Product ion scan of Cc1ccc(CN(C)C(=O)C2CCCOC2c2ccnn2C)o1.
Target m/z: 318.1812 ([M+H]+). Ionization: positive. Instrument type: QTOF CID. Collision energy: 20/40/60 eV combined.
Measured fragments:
Strong [over 30%] | 95.0508 [C6H7O+] 318.1815 [C17H24N3O3+]
Medium [5 to 30%] | 124.0772 [C7H10NO+] 137.0721 [C7H9N2O+] 167.1187 [C9H15N2O+] 175.0874 [C10H11N2O+] 193.0984 [C10H13N2O2+] 224.1399 [C11H18N3O2+]
